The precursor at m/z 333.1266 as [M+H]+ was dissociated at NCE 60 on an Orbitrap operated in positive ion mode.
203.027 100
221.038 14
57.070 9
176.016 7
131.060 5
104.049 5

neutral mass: 332.1195
candidate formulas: C17H20N2O3S (-0.4 ppm), C14H24ClF3OS (+1.4 ppm), C12H27Cl2N2O2P (+1.8 ppm), C14H18F2N2O5 (+2.8 ppm), C17H23ClF2S (+4.9 ppm); 37 CHNOPSFCl formulas within 5 ppm
formula: C17H20N2O3S
smiles: CCCCC(=O)Nc1nc(-c2ccccc2)c(C(=O)OCC)s1
